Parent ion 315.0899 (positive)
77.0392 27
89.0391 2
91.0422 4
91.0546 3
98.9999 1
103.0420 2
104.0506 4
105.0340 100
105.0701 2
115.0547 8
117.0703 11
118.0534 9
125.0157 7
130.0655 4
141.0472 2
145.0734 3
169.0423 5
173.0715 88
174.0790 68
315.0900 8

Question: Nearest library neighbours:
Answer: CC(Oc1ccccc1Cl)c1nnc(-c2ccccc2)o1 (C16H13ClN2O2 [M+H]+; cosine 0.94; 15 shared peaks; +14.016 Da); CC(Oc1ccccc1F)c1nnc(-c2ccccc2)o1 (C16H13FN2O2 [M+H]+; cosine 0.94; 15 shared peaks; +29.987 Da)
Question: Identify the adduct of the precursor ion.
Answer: [M+H]+
Question: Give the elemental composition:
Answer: C17H15ClN2O2
Question: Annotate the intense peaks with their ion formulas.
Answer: 174.0790 C10H10N2O+; 173.0715 C10H9N2O+; 105.0340 C7H5O+
Question: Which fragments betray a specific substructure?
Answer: 125.0157 = chlorobenzyl; 77.0392 = phenyl
Question: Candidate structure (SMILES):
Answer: Cc1cc(OC(C)c2nnc(-c3ccccc3)o2)ccc1Cl
Question: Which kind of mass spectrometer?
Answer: Bruker timsTOF Pro 2
Question: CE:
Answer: stepped 20/40/60 eV
Question: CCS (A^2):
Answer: 176.0
